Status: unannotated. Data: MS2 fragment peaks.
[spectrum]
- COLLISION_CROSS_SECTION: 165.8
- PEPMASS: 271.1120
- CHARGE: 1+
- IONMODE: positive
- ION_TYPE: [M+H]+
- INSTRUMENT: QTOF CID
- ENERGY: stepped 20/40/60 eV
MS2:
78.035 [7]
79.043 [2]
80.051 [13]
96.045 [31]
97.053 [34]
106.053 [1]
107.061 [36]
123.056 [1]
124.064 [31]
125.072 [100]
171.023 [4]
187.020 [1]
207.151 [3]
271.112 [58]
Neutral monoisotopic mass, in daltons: 270.1038
Determine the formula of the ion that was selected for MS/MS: C12H19N2O3S+
Major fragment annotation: 171.023 C6H7N2O2S+, 125.072 C6H9N2O+, 124.064 C6H8N2O+, 107.061 C6H7N2+, 96.045 C5H6NO+, 80.051 C5H6N+, 78.035 C5H4N+
Interpret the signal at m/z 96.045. C5H6NO+
Loss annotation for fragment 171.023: C6H12O
Proposed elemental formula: C12H18N2O3S
Double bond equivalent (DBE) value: 5
Which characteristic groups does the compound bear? sulfonamide; pyridine
Structure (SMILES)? Cc1cc(NS(=O)(=O)CCC2(C)CC2)c[nH]c1=O
